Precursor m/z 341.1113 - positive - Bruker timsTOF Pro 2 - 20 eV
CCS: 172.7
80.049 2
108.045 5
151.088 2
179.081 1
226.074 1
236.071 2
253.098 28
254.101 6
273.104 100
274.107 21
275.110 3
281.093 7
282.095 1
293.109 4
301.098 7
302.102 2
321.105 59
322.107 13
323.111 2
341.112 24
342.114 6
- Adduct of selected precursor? [M+H]+
- State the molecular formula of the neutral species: C16H15F3N2O3
- Assign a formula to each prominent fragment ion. 321.105 C16H15F2N2O3+, 301.098 C16H14FN2O3+, 293.109 C15H15F2N2O2+, 281.093 C16H13N2O3+, 273.104 C15H14FN2O2+, 108.045 C6H6NO+
- Mass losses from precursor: FH (hydrogen fluoride) to 321.105
- Functional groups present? amide; benzene ring; pyridine; trifluoromethyl
- Best-matching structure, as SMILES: CC(Oc1ccccc1C(F)(F)F)C(=O)NCc1ccnc(O)c1
